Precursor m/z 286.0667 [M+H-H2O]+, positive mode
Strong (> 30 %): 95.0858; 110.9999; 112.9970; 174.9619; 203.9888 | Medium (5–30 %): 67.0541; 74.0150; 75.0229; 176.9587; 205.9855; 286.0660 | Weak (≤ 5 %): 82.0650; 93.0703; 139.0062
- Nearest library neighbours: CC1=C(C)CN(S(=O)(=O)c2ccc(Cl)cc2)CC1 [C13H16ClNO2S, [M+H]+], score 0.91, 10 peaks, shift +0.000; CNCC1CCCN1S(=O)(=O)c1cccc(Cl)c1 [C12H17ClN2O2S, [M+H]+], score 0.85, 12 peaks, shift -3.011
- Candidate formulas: C13H18ClNO3S (+1.3 ppm), C22H9NO (+5.2 ppm), C13H12F3NO4 (-6.1 ppm), C17H9F4N (+9.5 ppm), C10H22ClNO3S2 (-9.8 ppm); 53 CHNOPSFCl formulas within 10 ppm
- Elemental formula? C13H18ClNO3S
- Fragment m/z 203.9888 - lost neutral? C6H10
- Which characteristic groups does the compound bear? alcohol; sulfonamide; benzene ring; aryl chloride
- Which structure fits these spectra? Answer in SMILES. O=S(=O)(NCC(O)C1CCCC1)c1cccc(Cl)c1
- Instrument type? Bruker timsTOF Pro 2
- CE: 20/40/60 eV combined
- Collision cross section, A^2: 165.7
